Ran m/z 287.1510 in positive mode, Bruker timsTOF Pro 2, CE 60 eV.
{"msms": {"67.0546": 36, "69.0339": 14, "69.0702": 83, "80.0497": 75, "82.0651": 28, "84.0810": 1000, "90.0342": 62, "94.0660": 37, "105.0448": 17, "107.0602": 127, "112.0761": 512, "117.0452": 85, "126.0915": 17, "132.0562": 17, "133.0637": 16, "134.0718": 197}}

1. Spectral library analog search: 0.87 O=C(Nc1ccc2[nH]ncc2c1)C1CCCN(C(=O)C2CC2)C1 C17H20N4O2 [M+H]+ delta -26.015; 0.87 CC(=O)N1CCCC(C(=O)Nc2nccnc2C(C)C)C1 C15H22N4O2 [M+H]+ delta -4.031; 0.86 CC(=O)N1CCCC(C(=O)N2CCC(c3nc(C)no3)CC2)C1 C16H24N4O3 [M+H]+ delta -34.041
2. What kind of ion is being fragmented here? [M+H]+
3. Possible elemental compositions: C9H24Cl2N6 (-0.8 ppm), C7H20ClFN8O (+1.6 ppm), C15H18N4O2 (+2.6 ppm), C8H15FN10O (+8.0 ppm), C8H23FN6S2 (+9.6 ppm); 22 CHNOPSFCl formulas within 10 ppm
4. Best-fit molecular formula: C15H18N4O2
5. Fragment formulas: 134.0718 C7H8N3+; 117.0452 C7H5N2+; 112.0761 C6H10NO+; 107.0602 C6H7N2+; 90.0342 C6H4N+; 84.0810 C5H10N+; 80.0497 C5H6N+; 69.0702 C5H9+
6. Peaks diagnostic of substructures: 84.0810 = tetrahydropyridinium (piperidine type)
7. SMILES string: CC(=O)N1CCCC(C(=O)Nc2ccc3c[nH]nc3c2)C1
